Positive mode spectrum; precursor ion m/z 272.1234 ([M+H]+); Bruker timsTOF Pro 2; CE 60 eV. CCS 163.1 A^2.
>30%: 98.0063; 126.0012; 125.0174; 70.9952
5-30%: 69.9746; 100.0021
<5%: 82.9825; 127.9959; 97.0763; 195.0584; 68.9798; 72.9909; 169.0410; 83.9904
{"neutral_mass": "271.1155", "formula": "C12H18FN3OS", "fragments": "126.0012 C5H4NOS+; 98.0063 C4H4NS+", "smiles": "Cc1cc(C(=O)N2CCN(CCCF)CC2)ns1"}
